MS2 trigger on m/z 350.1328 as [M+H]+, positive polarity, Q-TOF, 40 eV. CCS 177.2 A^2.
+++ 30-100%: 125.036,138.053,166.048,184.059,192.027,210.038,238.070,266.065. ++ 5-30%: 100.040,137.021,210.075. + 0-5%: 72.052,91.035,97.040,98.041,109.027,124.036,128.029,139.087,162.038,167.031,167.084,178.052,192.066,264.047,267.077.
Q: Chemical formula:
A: C14H18F3N3O4
Q: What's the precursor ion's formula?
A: C14H19F3N3O4+
Q: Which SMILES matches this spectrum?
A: CC(C)c1noc(CCC(=O)N2CC(C(=O)O)C(C(F)(F)F)C2)n1
